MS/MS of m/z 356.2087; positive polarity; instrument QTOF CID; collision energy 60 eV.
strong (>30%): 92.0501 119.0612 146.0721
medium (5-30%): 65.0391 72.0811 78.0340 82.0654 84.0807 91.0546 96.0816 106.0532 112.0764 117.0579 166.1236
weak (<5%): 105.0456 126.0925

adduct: [M+H]+
neutral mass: 355.2008
precursor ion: C19H26N5O2+
fragments: 146.0721 C8H8N3+, 119.0612 C7H7N2+, 92.0501 C6H6N+
diagnostic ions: 84.0807 = tetrahydropyridinium (piperidine type)
formula: C19H25N5O2
rdbe: 10
groups: amide; piperidine; pyrrolidine; pyrazole
smiles: O=C(Cn1cc(-n2cccc2)cn1)N1CCC(C(=O)N2CCCC2)CC1
